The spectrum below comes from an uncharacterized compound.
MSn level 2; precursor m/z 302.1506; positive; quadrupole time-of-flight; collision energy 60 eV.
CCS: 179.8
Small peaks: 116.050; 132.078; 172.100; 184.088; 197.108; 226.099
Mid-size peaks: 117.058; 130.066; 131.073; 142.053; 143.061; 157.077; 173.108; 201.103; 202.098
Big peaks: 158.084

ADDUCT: [M+H]+
NEUTRAL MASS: 301.1426
PRECURSOR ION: C16H20N3O3+
FRAGMENTS: 158.084 C10H10N2+; 157.077 C10H9N2+; 142.053 C9H6N2+
FORMULA: C16H19N3O3
SMILES: COC(=O)C(C)(C)NC(=O)c1ccc2nc(C)c(C)nc2c1
NAME: methyl 2-[(2,3-dimethylquinoxalin-6-yl)formamido]-2-methylpropanoate
